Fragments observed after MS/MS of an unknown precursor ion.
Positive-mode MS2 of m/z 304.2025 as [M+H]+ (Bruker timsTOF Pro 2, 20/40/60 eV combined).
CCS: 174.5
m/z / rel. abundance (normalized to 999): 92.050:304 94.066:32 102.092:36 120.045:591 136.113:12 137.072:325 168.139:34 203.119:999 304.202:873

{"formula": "C17H25N3O2", "smiles": "COC1CCN(C2CCCC2NC(=O)c2cnccc2C)C1", "name": "N-[(1R,2S)-2-(3-methoxypyrrolidin-1-yl)cyclopentyl]-4-methylpyridine-3-carboxamide"}
